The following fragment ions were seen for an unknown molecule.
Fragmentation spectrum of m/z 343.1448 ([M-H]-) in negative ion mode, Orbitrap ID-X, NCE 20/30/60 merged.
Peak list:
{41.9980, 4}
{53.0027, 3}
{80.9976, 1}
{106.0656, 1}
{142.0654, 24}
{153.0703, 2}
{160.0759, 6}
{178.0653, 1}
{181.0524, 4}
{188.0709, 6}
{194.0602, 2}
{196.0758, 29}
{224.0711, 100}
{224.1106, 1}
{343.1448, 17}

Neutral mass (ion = [M-H]-): 343.1448 + 1.0073 = 344.1521 Da.
How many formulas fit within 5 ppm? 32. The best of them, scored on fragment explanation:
C12H18F2N8O2 0.0 ppm, 99%
C22H20N2O2 -1.2 ppm, 99%
C9H19F3N8O3 -3.3 ppm, 97%
C19H21FN2O3 -4.5 ppm, 99%
Result: C22H20N2O2 (-1.2 ppm, RDBE 14). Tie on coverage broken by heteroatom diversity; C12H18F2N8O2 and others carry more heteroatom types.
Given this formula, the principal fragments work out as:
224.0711 C14H10NO2-, loss of C8H9N
196.0758 C13H10NO-, loss of C9H9NO
188.0709 C11H10NO2-, loss of C11H9N
181.0524 C12H7NO-, loss of C10H12NO
160.0759 C10H10NO-, loss of C12H9NO
142.0654 C10H8N-, loss of C12H11NO2
41.9980 CNO-, loss of C21H19NO; cyanate
Suggested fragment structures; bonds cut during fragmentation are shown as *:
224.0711 *C(=O)CC(*)C(=O)Nc1ccc2ccccc2c1
188.0709 *C(=O)C1CC(=O)N(c2ccccc2*)C1
181.0524 *C(*)C(=O)Nc1ccc2ccccc2c1
142.0654 *Nc1ccc2ccccc2c1
ID: Cc1ccccc1N1CC(C(=O)Nc2ccc3ccccc3c2)CC1=O  FORMULA: C22H20N2O2
